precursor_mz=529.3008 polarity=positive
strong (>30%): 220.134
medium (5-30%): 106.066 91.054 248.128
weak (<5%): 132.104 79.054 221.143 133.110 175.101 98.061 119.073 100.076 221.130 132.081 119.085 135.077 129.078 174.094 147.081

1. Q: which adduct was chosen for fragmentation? [2M+H]+
2. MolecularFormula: C14H20N2O3
3. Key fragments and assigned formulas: 220.134 C13H18NO2+, 106.066 C7H8N+, 91.054 C7H7+
4. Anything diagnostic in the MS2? 91.054 = benzyl/tropylium
5. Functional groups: amide, methoxy, primary amine, benzene ring, morpholine
6. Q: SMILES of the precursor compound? COCC1CN(C(=O)C(N)c2ccccc2)CCO1
7. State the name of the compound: 2-amino-1-[2-(methoxymethyl)morpholin-4-yl]-2-phenylethan-1-one
8. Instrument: Bruker timsTOF Pro 2
9. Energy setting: 60 eV
10. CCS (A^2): 227.2
